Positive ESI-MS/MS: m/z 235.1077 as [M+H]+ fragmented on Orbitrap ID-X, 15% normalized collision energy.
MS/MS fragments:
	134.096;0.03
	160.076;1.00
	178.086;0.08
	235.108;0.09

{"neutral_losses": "C2H5NO2 (glycine) to 160.076", "formula": "C12H14N2O3", "smiles": "O=C(O)CNC(=O)N1CCc2ccccc2C1"}
